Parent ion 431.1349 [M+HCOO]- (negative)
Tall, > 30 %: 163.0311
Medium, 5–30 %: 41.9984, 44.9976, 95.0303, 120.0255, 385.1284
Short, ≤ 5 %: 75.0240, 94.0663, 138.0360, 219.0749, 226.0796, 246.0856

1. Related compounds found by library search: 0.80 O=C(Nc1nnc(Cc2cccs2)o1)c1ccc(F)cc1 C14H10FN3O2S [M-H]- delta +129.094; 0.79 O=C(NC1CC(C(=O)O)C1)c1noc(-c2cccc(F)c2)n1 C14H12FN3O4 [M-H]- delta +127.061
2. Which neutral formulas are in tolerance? C17H18F4N4O2 (+0.3 ppm), C15H15FN10O2 (+0.9 ppm), C11H20F2N6O7 (+1.4 ppm); 64 CHNOPSFCl formulas within 5 ppm
3. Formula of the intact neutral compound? C17H18F4N4O2
4. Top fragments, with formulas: 163.0311 C8H4FN2O-, 95.0303 C6H4F-, 41.9984 CNO-
5. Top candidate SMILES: O=C(NCC(F)(F)F)C1CCN(Cc2noc(-c3ccc(F)cc3)n2)CC1
6. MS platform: Orbitrap ID-X, MSn scans merged into one pseudo-MS2
7. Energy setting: NCE 15/20/40/60 merged
